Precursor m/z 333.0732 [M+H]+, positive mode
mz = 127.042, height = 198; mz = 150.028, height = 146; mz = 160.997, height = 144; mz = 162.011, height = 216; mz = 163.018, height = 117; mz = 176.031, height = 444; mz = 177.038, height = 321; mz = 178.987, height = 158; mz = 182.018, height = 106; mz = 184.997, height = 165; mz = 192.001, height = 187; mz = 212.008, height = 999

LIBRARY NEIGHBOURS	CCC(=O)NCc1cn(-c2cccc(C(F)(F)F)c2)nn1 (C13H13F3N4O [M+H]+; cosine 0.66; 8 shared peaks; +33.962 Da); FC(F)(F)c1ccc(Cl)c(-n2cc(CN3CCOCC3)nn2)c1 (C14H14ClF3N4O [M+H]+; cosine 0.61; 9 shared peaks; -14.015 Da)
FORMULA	C13H12ClF3N4O
PRECURSOR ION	C13H13ClF3N4O+
FRAGMENTS	178.987 C7H3ClF3+
RDBE	8
SMILES	CC(=O)N(C)Cc1cn(-c2ccc(Cl)cc2C(F)(F)F)nn1
INSTRUMENT	Bruker timsTOF Pro 2
COLLISION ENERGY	60 eV
CCS	167.7
